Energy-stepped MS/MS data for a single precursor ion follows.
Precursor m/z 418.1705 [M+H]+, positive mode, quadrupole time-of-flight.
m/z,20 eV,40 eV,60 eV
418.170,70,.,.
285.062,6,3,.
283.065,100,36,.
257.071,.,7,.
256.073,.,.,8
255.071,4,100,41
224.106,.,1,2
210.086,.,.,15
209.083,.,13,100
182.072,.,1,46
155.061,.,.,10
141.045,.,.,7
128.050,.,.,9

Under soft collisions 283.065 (C14H11N4OS+) leads; under hard collisions 209.083 (C12H9N4+) leads.
What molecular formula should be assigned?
C23H23N5OS
Can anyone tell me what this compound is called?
2-({6-methyl-1-phenyl-1H-pyrazolo[3,4-d]pyrimidin-4-yl}sulfanyl)-N-(2,4,6-trimethylphenyl)acetamide
Which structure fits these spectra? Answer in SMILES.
Cc1cc(C)c(NC(=O)CSc2nc(C)nc3c2cnn3-c2ccccc2)c(C)c1
